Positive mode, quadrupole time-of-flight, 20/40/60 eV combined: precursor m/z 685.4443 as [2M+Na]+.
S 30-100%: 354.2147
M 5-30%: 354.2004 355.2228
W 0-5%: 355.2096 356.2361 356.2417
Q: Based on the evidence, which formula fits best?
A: C19H29N3O2
Q: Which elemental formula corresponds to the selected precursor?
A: C38H58N6NaO4+
